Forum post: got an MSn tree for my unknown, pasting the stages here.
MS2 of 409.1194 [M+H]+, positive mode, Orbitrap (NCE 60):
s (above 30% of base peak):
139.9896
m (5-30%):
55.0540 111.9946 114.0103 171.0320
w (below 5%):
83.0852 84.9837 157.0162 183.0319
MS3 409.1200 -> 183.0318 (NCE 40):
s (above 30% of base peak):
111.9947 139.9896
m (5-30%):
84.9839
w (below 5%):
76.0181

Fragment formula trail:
C19H23Cl2N4O2+ -(C11H15ClN2O)-> C8H8ClN2O+
Formula: C19H22Cl2N4O2
Deduced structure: O=C(NC(CC(C)C)CN(C)C(=O)c1ccncc1Cl)c1ccncc1Cl
